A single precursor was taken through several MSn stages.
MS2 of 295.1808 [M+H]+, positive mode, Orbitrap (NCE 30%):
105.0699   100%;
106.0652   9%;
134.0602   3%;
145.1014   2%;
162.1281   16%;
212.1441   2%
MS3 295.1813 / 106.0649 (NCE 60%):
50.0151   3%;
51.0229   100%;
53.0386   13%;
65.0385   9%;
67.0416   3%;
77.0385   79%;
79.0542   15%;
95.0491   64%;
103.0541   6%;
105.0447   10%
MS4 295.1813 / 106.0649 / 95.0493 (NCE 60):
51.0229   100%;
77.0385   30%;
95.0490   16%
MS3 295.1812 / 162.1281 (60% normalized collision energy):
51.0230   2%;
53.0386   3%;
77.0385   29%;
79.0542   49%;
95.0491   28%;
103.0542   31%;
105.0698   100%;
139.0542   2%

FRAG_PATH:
C19H23N2O+, minus C12H15NO gives C7H8N+
C19H23N2O+, minus C8H7NO gives C11H16N+
Formula: C19H22N2O
Smiles: Cc1ccccc1CN(C(=O)c1[nH]ccc1C1CC1)C1CC1
